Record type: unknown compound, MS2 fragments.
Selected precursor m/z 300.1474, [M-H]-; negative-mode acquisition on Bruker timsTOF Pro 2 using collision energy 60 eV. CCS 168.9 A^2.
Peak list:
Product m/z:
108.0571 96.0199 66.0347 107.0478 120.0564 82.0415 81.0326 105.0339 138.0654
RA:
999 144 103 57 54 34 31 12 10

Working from [M-H]-: M = 300.1474 + 1.0073 = 301.1547 Da.
Taking C15H19N5O2 from the 22 candidates at 10 ppm (+2.7 ppm error, RDBE 9).
Product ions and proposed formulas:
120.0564 C6H6N3-, loss of C9H12N2O2
108.0571 C5H6N3-, loss of C10H12N2O2
96.0199 C3H2N3O-, loss of C12H16N2O
82.0415 C3H4N3-, loss of C12H14N2O2
66.0347 C4H4N-, loss of C11H14N4O2
Candidate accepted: O=C(NCC1CCOC1c1ncn[nH]1)c1cccn1C1CC1, C15H19N5O2.
